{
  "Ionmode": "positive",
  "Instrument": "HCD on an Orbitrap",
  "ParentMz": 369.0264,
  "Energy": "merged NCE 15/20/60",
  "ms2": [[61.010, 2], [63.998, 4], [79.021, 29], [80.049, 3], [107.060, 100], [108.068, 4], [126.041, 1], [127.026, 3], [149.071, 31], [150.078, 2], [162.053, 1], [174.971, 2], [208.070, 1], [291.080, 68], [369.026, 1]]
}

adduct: [M+H]+
neutral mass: 368.0191
precursor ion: C13H11Cl2N6O3+
formula: C13H10Cl2N6O3
rdbe: 11
groups: amide; benzene ring; aryl chloride
smiles: O=C(NCc1nn[nH]n1)c1cc(COc2c(Cl)cccc2Cl)on1
